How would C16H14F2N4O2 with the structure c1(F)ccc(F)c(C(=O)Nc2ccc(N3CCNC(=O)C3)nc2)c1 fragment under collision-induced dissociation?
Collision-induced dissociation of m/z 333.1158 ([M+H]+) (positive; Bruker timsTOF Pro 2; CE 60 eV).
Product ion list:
94.0295 (11), 107.0609 (9, C6H7N2+), 108.0689 (31), 113.0206 (18, C6H3F2+), 134.0718 (10, C7H8N3+), 135.0797 (40), 137.0717 (15), 140.0315 (9, C7H4F2N+), 141.0161 (100, C7H3F2O+), 151.0359 (8), 158.0409 (10, C7H6F2NO+), 162.0668 (10), 178.0472 (21), 233.0528 (28, C12H7F2N2O+), 262.0795 (10, C13H10F2N3O+), 276.0950 (26, C14H12F2N3O+)
